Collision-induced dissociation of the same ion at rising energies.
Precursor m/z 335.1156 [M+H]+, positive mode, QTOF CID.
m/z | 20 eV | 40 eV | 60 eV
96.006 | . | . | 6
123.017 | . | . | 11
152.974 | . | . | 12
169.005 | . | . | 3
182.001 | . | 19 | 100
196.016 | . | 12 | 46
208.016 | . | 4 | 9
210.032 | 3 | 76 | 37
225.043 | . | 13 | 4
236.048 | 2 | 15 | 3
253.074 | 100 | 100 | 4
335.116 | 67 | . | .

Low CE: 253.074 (C8H12F3N4S+) most intense. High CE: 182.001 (C4H3F3N3S+) most intense.
fragments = 253.074 C8H12F3N4S+, 236.048 C8H9F3N3S+, 225.043 C6H8F3N4S+, 210.032 C6H7F3N3S+, 196.016 C5H5F3N3S+, 182.001 C4H3F3N3S+, 152.974 C3F3N2S+
formula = C13H17F3N4OS
smiles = s1c(N2CCCN(C(=O)CCC=C)CC2)nnc1C(F)(F)F
name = 1-{4-[5-(trifluoromethyl)-1,3,4-thiadiazol-2-yl]-1,4-diazepan-1-yl}pent-4-en-1-one
